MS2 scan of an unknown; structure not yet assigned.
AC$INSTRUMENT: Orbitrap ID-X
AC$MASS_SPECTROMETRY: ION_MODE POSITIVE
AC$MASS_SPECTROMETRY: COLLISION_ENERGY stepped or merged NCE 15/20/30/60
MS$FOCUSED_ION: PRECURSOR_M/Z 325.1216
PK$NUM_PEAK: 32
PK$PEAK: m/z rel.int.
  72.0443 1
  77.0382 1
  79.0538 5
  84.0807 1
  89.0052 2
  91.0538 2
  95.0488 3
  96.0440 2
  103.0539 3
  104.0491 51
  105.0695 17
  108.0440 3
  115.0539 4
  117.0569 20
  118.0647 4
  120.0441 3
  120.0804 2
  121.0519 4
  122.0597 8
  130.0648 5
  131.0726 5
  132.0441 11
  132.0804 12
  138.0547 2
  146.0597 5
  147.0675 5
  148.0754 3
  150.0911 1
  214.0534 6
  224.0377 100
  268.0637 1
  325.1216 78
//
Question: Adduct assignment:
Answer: [M+H]+
Question: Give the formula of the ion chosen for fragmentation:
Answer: C15H21N2O4S+
Question: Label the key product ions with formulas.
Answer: 224.0377 C10H10NO3S+, 132.0804 C9H10N+, 132.0441 C8H6NO+, 117.0569 C8H7N+, 104.0491 C7H6N+
Question: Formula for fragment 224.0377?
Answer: C10H10NO3S+
Question: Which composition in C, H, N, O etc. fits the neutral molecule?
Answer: C15H20N2O4S
Question: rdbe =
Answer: 7
Question: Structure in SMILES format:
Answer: CC1CN(C(=O)c2cccc(N3CCCS3(=O)=O)c2)CCO1
